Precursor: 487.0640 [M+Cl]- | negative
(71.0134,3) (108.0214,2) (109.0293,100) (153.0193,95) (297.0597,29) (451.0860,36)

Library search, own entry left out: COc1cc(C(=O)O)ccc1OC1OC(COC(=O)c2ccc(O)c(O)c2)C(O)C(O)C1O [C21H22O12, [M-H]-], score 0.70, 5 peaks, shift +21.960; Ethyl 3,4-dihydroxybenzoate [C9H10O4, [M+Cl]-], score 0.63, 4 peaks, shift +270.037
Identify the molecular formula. C20H20O12
MS2 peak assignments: 451.0860 C20H19O12-, 297.0597 C13H13O8-, 153.0193 C7H5O4-, 109.0293 C6H5O2-
Structural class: Benzene and substituted derivatives / Benzoic acids and derivatives
Which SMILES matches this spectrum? O=C(OCC1OC(OC(=O)c2ccc(O)c(O)c2)C(O)C(O)C1O)c1ccc(O)c(O)c1
Which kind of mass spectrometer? Orbitrap ID-X
Energy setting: merged NCE 15/20/60
